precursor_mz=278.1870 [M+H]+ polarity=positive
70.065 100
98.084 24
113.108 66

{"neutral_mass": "277.1790", "candidate_formulas": "C12H24FN3O3 (-1.6 ppm), C15H23N3O2 (+2.5 ppm), C13H28NO3P (-3.5 ppm), C12H27N3O2S (-9.6 ppm); 8 CHNOPSFCl formulas within 10 ppm", "formula": "C15H23N3O2", "precursor_ion": "C15H24N3O2+", "fragments": "113.108 C6H13N2+; 98.084 C5H10N2+; 70.065 C4H8N+", "smiles": "CCOc1ccc(NC(=O)CN2CCN(C)CC2)cc1", "name": "N-(4-ethoxyphenyl)-2-(4-methylpiperazin-1-yl)acetamide", "instrument": "Bruker timsTOF Pro 2", "collision_energy": "40 eV", "ccs": "172.3"}
